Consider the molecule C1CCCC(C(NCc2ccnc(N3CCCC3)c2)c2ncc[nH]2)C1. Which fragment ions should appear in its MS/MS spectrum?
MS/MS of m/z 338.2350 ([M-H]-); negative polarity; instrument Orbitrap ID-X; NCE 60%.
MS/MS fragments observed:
80.0375/0.74 "C4H4N2-"
119.0607/0.38 "C7H7N2-"
161.1076/0.33 "C10H13N2-"
163.1235/1.00 "C10H15N2-"
